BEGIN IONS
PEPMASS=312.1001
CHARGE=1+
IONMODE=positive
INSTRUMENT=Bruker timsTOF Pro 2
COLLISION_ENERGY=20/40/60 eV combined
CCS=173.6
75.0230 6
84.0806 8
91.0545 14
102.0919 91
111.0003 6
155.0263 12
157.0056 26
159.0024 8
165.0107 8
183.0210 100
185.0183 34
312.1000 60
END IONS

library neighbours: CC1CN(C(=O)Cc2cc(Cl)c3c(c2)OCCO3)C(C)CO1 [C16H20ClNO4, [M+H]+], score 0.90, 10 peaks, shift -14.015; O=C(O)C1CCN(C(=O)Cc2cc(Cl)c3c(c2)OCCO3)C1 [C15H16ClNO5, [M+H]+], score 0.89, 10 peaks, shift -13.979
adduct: [M+H]+
neutral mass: 311.0924
candidate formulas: C15H18ClNO4 (+1.2 ppm), C16H19ClFNS (+5.6 ppm), C21H13NO2 (-5.8 ppm), C8H14F5N3O4 (+7.6 ppm), C18H14FNO3 (-9.5 ppm); 51 CHNOPSFCl formulas within 10 ppm
formula: C15H18ClNO4
fragments: 183.0210 C9H8ClO2+; 157.0056 C7H6ClO2+; 155.0263 C8H8ClO+; 102.0919 C5H12NO+; 91.0545 C7H7+
diagnostic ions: 91.0545 = benzyl/tropylium
groups: amide, benzene ring, morpholine, aryl chloride
smiles: CC1CN(C(=O)Cc2cc(Cl)c3c(c2)OCCO3)CCO1
